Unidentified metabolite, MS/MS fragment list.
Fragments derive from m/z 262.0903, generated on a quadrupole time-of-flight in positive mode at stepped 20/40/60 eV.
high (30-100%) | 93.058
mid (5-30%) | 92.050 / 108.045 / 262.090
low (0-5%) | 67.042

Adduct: [M+H]+
Formula: C14H15NO2S
Smiles: c1cc(C)cc(S(=O)(=O)Cc2ccncc2)c1C
Name: 4-[(2,5-dimethylbenzenesulfonyl)methyl]pyridine
